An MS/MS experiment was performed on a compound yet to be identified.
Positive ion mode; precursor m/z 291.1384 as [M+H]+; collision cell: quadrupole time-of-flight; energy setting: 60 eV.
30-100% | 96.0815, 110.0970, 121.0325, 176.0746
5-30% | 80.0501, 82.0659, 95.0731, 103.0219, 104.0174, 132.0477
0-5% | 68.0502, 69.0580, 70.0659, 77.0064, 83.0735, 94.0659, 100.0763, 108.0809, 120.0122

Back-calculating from [M+H]+, 291.1384 - 1.0073 yields a neutral mass of 290.1311 Da.
With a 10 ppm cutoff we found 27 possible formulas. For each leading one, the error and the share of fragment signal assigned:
C10H16F2N6O2 +2.9 ppm, 76%
C12H22N2O4S +3.8 ppm, 98%
C10H19FN6OS -4.8 ppm, 81%
Preferred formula C12H22N2O4S -- +3.8 ppm, RDBE 3, strongest fragment support.
Top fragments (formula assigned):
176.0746 C7H14NO2S+, loss of C5H9NO2
121.0325 C4H9O2S+, loss of C8H14N2O2
110.0970 C7H12N+, loss of C5H11NO4S
104.0174 C3H6NOS+, loss of C9H17NO3
103.0219 C4H7OS+, loss of C8H16N2O3
96.0815 C6H10N+, loss of C6H13NO4S
95.0731 C6H9N+, loss of C6H14NO4S
82.0659 C5H8N+, loss of C7H15NO4S
80.0501 C5H6N+, loss of C7H17NO4S
Candidate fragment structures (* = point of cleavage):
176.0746 *CN1CCC(C)S(=O)(=O)CC1
What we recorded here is 7-methyl-4-[2-(morpholin-4-yl)-2-oxoethyl]-1lambda6,4-thiazepane-1,1-dione, with formula C12H22N2O4S and SMILES CC1CCN(CC(=O)N2CCOCC2)CCS1(=O)=O.
